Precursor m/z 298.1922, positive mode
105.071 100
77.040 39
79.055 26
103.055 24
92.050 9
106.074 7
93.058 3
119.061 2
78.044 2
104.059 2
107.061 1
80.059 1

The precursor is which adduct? [M+H]+. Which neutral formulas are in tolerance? C18H23N3O (+2.7 ppm), C17H28ClNO (-3.4 ppm), C12H25F2N3O3 (-5.0 ppm), C15H27N3OS (-8.6 ppm); 14 CHNOPSFCl formulas within 10 ppm. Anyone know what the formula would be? C18H23N3O. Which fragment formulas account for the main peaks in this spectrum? 105.071 C8H9+, 103.055 C8H7+, 92.050 C6H6N+, 79.055 C6H7+, 77.040 C6H5+. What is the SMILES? Cc1ccccc1CN(CC(=O)N(C)C)Cc1ccccn1. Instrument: Bruker timsTOF Pro 2. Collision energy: 60 eV. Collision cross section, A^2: 166.4.
